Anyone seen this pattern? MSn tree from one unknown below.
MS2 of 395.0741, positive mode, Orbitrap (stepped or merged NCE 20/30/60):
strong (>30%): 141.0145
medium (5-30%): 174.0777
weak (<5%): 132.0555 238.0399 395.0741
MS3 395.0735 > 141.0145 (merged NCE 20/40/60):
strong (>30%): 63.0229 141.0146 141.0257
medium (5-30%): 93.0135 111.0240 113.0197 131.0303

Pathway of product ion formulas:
C15H13F2N6O3S+ -(C8H10N6O2S)-> C7H3F2O+
Adduct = [M+H]+
Formula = C15H12F2N6O3S
Class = Benzenesulfonamides
Smiles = Nc1nc(Nc2ccc(S(N)(=O)=O)cc2)nn1C(=O)c1c(F)cccc1F
